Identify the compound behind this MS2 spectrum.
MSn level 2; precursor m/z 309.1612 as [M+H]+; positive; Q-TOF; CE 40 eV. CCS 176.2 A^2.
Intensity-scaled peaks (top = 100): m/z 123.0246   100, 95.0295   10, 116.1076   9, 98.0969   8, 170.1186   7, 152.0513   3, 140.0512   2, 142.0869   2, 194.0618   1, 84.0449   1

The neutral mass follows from [M+H]+ as 309.1612 - 1.0073 = 308.1539 Da.
A 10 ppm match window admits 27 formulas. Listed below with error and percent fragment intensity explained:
C16H21FN2O3 +1.0 ppm, 100%
C19H20N2O2 +4.7 ppm, 93%
C9H18F2N8O2 +6.0 ppm, 30%
C24H20 -8.4 ppm, 70%
C12H17FN8O +9.7 ppm, 95%
Evidence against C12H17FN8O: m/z 170.1186 is matched only by C9H16NO2+ from C16H21FN2O3.
Assigned: C16H21FN2O3; ppm error +1.0; rings + double bonds 7.
MS2 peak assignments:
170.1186 C9H16NO2+, loss of C7H6FNO
123.0246 C7H4FO+, loss of C9H18N2O2
116.1076 C6H14NO+, loss of C10H8FNO2
98.0969 C6H12N+, loss of C10H10FNO3
95.0295 C6H4F+, loss of C10H18N2O3
Pieces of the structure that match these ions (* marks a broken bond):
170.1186 *CCC(=O)N1CC(C)OC(C)C1
123.0246 *C(=O)c1ccc(F)cc1
116.1076 *N1CC(C)OC(C)C1
95.0295 *c1ccc(F)cc1
All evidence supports C16H21FN2O3 with the connectivity CC1CN(C(=O)CCNC(=O)c2ccc(F)cc2)CC(C)O1.
